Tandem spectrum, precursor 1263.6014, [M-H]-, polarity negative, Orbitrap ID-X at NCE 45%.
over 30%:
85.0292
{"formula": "C60H96O28", "fragments": "85.0292 C4H5O2-", "class": "Terpene glycosides", "smiles": "CC1OC(OC2C(CO)OC(OCC3OC(OC(=O)C45CCC(C)(C)CC4C4=CCC6C7(C)CCC(OC8OC(C(=O)O)C(O)C(OC9OC(CO)C(O)C(O)C9O)C8O)C(C)(C)C7CCC6(C)C4(C)CC5)C(O)C(O)C3O)C(O)C2O)C(O)C(O)C1O"}
